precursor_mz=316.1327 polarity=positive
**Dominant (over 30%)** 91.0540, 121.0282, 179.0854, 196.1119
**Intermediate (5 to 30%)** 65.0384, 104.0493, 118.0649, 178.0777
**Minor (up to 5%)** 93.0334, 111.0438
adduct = [M+H]+
formula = C21H17NO2
precursor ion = C21H18NO2+
fragments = 196.1119 C14H14N+; 179.0854 C14H11+; 178.0777 C14H10+; 121.0282 C7H5O2+; 91.0540 C7H7+
diagnostic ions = 91.0540 = benzyl/tropylium
smiles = Oc1ccccc1C1=NC(c2ccccc2)C(c2ccccc2)O1
instrument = Orbitrap ID-X
collision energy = NCE 60
